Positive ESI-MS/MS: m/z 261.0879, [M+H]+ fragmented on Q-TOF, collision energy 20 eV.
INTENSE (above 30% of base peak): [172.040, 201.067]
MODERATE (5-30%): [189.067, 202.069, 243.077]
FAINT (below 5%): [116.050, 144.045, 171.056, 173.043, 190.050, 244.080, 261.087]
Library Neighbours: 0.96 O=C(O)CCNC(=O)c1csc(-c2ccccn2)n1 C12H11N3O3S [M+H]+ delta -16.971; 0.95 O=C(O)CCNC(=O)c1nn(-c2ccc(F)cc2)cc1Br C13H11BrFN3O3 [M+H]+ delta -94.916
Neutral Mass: 260.0797
Candidate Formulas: C12H17ClO4 (-3.5 ppm), C13H12N2O4 (+3.5 ppm), C9H16F3O3P (+6.6 ppm); 28 CHNOPSFCl formulas within 10 ppm
Formula: C13H12N2O4
Fragments: 243.077 C13H11N2O3+, 201.067 C11H9N2O2+, 189.067 C10H9N2O2+, 172.040 C10H6NO2+
Neutral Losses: H2O (water) to 243.077; C2H4O2 (acetic acid) to 201.067
Groups: carboxylic acid; amide; benzene ring
Smiles: N(CCC(=O)O)C(=O)c1coc(-c2ccccc2)n1
